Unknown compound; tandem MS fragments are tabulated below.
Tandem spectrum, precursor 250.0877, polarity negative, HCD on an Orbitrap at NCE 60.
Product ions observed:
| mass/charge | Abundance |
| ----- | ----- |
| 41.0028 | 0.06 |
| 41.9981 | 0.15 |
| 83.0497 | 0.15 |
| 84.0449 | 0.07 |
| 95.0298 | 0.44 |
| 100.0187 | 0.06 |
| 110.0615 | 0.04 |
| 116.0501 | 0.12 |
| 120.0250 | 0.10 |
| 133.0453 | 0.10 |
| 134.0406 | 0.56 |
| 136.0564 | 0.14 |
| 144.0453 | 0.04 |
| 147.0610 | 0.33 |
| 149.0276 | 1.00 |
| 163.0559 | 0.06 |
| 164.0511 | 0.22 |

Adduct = [M-H]-
Formula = C13H14FNO3
Smiles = CN(Cc1ccc(F)cc1)C(=O)C1(C(=O)O)CC1
